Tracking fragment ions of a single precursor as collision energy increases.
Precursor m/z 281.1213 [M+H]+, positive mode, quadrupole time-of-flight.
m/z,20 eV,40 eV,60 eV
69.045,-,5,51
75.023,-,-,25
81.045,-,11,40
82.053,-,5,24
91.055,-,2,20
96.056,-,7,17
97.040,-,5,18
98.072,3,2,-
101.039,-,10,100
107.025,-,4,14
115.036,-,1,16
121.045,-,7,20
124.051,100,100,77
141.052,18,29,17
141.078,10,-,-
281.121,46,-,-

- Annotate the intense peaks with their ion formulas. 141.078 C5H9N4O+, 141.052 C8H7F2+, 124.051 C5H6N3O+, 115.036 C6H5F2+, 107.025 C5H3N2O+, 96.056 C4H6N3+, 82.053 C4H6N2+, 81.045 C4H5N2+
- Formula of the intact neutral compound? C13H14F2N4O
- Molecular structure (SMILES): CC(NC(=O)Nc1cnn(C)c1)c1ccc(F)c(F)c1
- Compound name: 1-[1-(3,4-difluorophenyl)ethyl]-3-(1-methyl-1H-pyrazol-4-yl)urea
